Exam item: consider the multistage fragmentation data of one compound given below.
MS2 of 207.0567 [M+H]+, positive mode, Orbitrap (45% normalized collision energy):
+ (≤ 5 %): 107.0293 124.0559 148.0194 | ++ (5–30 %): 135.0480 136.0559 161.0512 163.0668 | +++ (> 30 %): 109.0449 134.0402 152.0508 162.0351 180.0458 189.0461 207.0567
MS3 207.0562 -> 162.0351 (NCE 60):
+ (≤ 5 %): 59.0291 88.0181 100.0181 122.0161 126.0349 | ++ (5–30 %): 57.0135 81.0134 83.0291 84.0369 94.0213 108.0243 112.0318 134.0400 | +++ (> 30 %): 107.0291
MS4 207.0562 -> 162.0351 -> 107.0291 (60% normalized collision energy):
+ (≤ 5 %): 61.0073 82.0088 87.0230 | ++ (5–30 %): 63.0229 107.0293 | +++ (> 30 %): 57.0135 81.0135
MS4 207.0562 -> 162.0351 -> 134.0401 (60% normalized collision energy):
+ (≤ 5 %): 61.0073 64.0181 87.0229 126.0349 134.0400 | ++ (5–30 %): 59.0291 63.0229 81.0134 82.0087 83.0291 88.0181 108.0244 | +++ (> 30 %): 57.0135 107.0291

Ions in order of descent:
C10H8FN2O2+ -(CH3NO)-> C9H5FNO+ -(C2HNO)-> C7H4F+
C10H8FN2O2+ -(CH3NO)-> C9H5FNO+ -(CO)-> C8H5FN+
formula	C10H7FN2O2
smiles	O=C(O)c1cc(F)ccc1-n1ccnc1
name	5-fluoro-2-(1H-imidazol-1-yl)benzoic acid
